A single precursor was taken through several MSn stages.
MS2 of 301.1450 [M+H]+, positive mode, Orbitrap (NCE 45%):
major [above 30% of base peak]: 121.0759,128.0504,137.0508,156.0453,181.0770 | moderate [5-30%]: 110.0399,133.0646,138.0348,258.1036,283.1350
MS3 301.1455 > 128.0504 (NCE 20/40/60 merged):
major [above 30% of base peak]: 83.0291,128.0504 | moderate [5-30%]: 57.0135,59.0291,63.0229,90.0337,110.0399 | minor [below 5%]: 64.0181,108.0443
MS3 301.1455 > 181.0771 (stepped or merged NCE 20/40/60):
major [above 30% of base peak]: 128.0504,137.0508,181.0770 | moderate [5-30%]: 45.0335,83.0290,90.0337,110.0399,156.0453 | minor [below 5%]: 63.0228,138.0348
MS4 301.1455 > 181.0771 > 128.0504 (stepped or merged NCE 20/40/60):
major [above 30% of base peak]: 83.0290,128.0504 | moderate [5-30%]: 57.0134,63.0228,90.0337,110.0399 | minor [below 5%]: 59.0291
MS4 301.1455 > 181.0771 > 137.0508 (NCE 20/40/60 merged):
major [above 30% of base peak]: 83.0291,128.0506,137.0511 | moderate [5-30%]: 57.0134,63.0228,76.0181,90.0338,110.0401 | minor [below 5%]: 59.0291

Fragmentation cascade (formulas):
C16H18FN4O+ -(C7H8N2)-> C9H10FN2O+ -(C2H4O)-> C7H6FN2+
{"formula": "C16H17FN4O", "smiles": "Cc1nc(C(=O)N2CCN(c3ccccn3)CC2)ccc1F"}
